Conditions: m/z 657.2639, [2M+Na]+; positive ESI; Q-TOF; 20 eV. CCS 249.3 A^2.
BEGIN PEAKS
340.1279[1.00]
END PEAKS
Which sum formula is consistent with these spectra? C16H19N3O4. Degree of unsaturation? 9.
